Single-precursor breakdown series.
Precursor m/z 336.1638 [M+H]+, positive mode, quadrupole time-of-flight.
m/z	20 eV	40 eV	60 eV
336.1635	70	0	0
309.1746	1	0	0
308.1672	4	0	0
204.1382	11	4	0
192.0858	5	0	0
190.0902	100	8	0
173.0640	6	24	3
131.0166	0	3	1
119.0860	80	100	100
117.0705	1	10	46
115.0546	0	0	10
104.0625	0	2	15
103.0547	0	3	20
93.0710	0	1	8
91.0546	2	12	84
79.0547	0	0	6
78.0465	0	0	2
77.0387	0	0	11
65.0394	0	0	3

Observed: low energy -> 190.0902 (C8H16NO2S+) base peak; high energy -> 119.0860 (C9H11+) base peak.
fragments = 204.1382 C13H18NO+, 190.0902 C8H16NO2S+, 173.0640 C8H13O2S+, 119.0860 C9H11+, 117.0705 C9H9+, 104.0625 C8H8+, 103.0547 C8H7+, 91.0546 C7H7+
formula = C18H25NO3S
smiles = CCc1ccccc1CC(=O)N1CCCS(=O)(=O)CC1C1CC1
